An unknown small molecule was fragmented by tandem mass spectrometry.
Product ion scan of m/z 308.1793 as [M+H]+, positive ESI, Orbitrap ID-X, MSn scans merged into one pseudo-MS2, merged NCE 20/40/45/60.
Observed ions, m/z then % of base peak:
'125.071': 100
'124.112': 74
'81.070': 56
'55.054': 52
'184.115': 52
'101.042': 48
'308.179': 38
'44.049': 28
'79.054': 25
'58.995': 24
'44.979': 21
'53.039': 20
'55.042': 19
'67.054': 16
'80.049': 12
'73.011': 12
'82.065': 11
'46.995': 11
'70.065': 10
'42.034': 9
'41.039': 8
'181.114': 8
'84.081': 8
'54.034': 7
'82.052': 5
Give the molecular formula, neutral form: C16H25N3OS. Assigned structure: CCc1cnc(OC2CCN(C3CCSCC3)CC2)nc1.
